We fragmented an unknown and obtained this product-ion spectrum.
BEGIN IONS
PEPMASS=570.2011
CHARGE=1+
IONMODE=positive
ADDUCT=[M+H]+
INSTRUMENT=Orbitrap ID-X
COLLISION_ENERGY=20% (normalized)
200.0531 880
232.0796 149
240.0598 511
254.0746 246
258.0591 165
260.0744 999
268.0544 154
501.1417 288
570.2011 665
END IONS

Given [M+H]+, one obtains M = 570.2011 - 1.0073 = 569.1938 Da.
Neutral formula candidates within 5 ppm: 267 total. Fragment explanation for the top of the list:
C30H36ClN3O2S2 +0.1 ppm, 100%
C22H38Cl2N5O6P +0.3 ppm, 100%
C31H31N5O2S2 +3.3 ppm, 100%
Candidate C31H31N5O2S2 preferred (+3.3 ppm, RDBE 19); candidates such as C30H36ClN3O2S2 achieve the same coverage only with more heteroatom kinds.
Reading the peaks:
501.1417 C27H25N4O2S2+, loss of C4H7N
268.0544 C14H10N3OS+, loss of C17H22N2OS
260.0744 C14H14NO2S+, loss of C17H18N4S
258.0591 C14H12NO2S+, loss of C17H20N4S
254.0746 C14H12N3S+, loss of C17H20N2O2S
240.0598 C13H10N3S+, loss of C18H22N2O2S
232.0796 C13H14NOS+, loss of C18H18N4OS
200.0531 C12H10NS+, loss of C19H22N4O2S
Substructure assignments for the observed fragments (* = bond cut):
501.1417 *Cc1cnc2sc(-c3ccccc3NC(=O)c3nc(-c4ccccc4)sc3CCCOC)nc2c1
268.0544 *Cc1cnc2sc(-c3ccccc3NC(*)=O)nc2c1
260.0744 *C(=O)c1nc(-c2ccccc2)sc1CCCOC
258.0591 *C(=O)c1nc(-c2ccccc2)sc1CCCOC
What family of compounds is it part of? Anilides
What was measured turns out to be COCCCc1sc(-c2ccccc2)nc1C(=O)Nc1ccccc1-c1nc2cc(CN3CCCC3)cnc2s1, i.e. C31H31N5O2S2.
